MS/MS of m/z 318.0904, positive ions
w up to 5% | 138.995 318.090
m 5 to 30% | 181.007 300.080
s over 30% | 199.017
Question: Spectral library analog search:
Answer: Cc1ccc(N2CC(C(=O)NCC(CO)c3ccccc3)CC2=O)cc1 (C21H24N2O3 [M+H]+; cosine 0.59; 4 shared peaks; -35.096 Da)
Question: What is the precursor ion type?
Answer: [M+H]+
Question: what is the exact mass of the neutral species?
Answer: 317.0834
Question: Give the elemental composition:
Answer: C15H15N3O3S
Question: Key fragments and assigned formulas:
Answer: 300.080 C15H14N3O2S+, 181.007 C7H5N2O2S+
Question: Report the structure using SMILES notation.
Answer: CCOc1ccc(NC(=O)c2cnc3n(c2=O)CCS3)cc1
Question: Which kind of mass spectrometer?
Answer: Orbitrap ID-X
Question: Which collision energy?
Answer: NCE 30
